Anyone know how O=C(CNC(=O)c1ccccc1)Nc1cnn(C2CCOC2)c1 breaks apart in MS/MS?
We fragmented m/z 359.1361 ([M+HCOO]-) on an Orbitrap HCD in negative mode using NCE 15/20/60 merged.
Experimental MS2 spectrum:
large (>30%): 313.131
medium (5-30%): 108.020; 116.050; 160.040
small (<5%): 41.998; 44.998; 81.033; 120.045; 134.060
